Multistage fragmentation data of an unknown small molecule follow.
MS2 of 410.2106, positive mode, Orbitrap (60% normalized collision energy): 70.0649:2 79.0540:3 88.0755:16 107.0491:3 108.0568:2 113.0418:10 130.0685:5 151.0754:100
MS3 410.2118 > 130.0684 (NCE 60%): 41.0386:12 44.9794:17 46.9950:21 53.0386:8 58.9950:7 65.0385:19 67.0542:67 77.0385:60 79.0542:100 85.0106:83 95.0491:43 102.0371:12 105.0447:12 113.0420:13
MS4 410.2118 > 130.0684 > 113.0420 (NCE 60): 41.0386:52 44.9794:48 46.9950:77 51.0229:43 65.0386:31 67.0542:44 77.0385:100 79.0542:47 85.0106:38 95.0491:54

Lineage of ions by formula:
C20H32N3O4S+ -(C14H20N2O4)-> C6H12NS+ -(H3N)-> C6H9S+
{"adduct": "[M+H]+", "formula": "C20H31N3O4S", "smiles": "C1CSCCC1(CNC(=O)NCc1ccc(OC)c(OC)c1)N1CCOCC1"}
